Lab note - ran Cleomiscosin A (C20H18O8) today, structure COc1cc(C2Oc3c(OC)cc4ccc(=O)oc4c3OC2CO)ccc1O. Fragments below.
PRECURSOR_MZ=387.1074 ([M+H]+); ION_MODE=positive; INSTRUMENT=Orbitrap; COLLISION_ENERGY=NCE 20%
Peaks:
# big peaks (over 30%)
161.0594 [C10H9O2+] 162.0673 [C10H10O2+] 337.0701 [C19H13O6+] 387.1064 [C20H19O8+]
# mid-size peaks (5 to 30%)
131.0489 [C9H7O+] 149.0594 [C9H9O2+] 163.0751 [C10H11O2+] 207.0287 [C10H7O5+] 209.0441 [C10H9O5+] 263.0547 [C13H11O6+] 357.0955 [C19H17O7+] 369.0957 [C20H17O7+]
# small peaks (up to 5%)
133.0646 [C9H9O+] 145.0643 [C10H9O+] 147.0437 [C9H7O2+] 150.0673 [C9H10O2+] 151.0751 [C9H11O2+] 180.0776 [C10H12O3+]
